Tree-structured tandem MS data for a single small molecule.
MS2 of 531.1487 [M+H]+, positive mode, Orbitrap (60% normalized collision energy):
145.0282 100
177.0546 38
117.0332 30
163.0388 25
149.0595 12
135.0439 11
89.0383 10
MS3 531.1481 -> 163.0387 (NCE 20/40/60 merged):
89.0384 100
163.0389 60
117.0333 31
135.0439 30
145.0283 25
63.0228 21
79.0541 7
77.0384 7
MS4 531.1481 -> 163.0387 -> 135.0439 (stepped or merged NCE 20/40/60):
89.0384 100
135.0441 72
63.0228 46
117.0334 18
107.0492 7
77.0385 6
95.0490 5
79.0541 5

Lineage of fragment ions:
C26H27O12+ -(C17H20O9)-> C9H7O3+ -(CO)-> C8H7O2+
FORMULA	C26H26O12
SMILES	COc1cc(C=CC(=O)OC2CC(O)(C(=O)O)CC(O)C2OC(=O)C=Cc2ccc(O)c(O)c2)ccc1O
NAME	4-Caffeoyl-5-feruloylquinic acid
MAIN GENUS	Coffea
